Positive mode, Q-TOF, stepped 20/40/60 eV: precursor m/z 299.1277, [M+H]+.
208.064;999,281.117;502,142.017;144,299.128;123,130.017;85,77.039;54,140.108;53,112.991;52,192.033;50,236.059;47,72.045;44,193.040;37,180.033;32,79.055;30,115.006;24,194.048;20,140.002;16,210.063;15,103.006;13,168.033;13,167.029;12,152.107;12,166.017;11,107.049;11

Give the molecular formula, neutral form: C13H19ClN4O2
What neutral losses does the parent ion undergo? H2O (water) to 281.117
Identify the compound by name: 2-[1-(5-chloropyrimidin-2-yl)-3-hydroxypiperidin-3-yl]-N,N-dimethylacetamide
Annotation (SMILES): CN(C)C(=O)CC1(O)CCCN(c2ncc(Cl)cn2)C1
